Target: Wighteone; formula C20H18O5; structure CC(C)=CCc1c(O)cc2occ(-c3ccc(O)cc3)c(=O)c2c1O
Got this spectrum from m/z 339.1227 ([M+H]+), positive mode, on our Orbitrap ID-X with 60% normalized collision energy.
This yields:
283.0603 100 C16H11O5+
165.0183 23
183.0288 15
121.0283 14
141.0182 9
255.0653 7 C15H11O4+
137.0233 4
119.0491 4
